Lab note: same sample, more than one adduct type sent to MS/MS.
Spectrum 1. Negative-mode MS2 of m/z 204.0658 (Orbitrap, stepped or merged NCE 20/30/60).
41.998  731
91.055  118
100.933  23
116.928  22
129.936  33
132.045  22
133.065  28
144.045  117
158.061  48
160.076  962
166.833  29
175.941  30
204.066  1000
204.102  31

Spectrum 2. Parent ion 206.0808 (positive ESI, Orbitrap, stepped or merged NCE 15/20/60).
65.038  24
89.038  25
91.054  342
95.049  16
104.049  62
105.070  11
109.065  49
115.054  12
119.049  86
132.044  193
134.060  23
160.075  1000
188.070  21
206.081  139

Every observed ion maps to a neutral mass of 205.0731 from 204.0658 as [M-H]-; 205.0735 from 206.0808 as [M+H]+.
{"formula": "C11H11NO3", "fragments": "from the [M+H]+ precursor, 160.075 C10H10NO+; 132.044 C8H6NO+; 119.049 C8H7O+; 104.049 C7H6N+; 91.054 C7H7+", "smiles": "CC(C(=O)O)N1Cc2ccccc2C1=O"}
